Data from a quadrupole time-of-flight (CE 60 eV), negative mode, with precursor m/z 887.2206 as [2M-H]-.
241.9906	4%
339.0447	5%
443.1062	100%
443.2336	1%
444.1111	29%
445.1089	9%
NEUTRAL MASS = 444.1131
FORMULA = C20H20F4N2O3S
RDBE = 10
